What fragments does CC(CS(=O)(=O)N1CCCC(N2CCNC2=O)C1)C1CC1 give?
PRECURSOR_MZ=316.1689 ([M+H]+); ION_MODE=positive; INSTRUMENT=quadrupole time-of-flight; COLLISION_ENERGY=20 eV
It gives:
masses = { 83.0862, 84.0811, 166.1594, 170.1294, 198.0702, 230.1211, 232.0760, 252.2074, 316.1688 };
heights = { 5, 11, 4, 100, 10, 9, 3, 26, 29 };
assignment = ["C6H11+", "C5H10N+", "", "C8H16N3O+", "C8H12N3OS+", "C11H20NO2S+", "C8H14N3O3S+", "", "C14H26N3O3S+"]
CCS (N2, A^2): 172.1
